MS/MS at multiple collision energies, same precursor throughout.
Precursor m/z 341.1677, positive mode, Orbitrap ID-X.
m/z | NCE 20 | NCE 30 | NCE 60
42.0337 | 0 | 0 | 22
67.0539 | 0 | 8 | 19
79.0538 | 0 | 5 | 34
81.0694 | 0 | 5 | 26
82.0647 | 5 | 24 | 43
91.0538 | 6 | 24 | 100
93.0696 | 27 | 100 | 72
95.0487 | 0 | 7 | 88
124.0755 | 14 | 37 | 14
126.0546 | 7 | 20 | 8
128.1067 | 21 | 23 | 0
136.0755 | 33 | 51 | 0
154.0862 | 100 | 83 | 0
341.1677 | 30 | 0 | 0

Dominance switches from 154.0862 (C8H12NO2+) to 91.0538 (C7H7+) across the collision energy range.
Q: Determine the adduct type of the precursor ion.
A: [M+H]+
Q: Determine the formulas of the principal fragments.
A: 154.0862 C8H12NO2+; 136.0755 C8H10NO+; 128.1067 C7H14NO+; 126.0546 C6H8NO2+; 124.0755 C7H10NO+; 95.0487 C6H7O+; 93.0696 C7H9+; 91.0538 C7H7+
Q: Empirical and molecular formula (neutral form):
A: C17H22F2N2O3
Q: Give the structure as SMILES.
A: CC(COc1ccc(F)cc1F)NC(=O)N1CCC2(CCO2)CC1
